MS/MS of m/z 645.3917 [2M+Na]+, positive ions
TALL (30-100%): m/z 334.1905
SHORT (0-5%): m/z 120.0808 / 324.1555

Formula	C16H26FN3O2
Smiles	CC(C)C(NC(=O)c1cnn(CCF)c1)C1(CO)CCCC1
Instrument	Bruker timsTOF Pro 2
Collision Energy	stepped 20/40/60 eV
Ccs	261.8
